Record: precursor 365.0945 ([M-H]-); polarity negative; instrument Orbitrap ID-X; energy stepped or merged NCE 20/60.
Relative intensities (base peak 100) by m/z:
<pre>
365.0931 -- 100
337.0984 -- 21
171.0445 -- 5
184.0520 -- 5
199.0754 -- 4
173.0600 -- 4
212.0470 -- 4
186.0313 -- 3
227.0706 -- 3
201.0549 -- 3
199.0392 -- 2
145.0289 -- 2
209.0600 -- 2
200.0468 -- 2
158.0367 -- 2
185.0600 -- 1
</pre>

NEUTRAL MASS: 366.1023
PRECURSOR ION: C22H18ClO3-
FRAGMENTS: 337.0984 C21H18ClO2-, 184.0520 C12H8O2-, 171.0445 C11H7O2-
NEUTRAL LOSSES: CO (carbon monoxide) to 337.0984
FORMULA: C22H19ClO3
RDBE: 13
CLASS: Benzenoids > Naphthalenes > Naphthoquinones
GROUPS: ketone, benzene ring, aryl chloride
SMILES: O=C1C(=O)c2ccccc2C(O)=C1C1CCC(c2ccc(Cl)cc2)CC1
NAME: Atovaquone
